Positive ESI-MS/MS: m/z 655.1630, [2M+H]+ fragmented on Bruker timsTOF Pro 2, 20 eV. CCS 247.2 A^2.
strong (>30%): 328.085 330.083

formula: C17H14ClN3O2
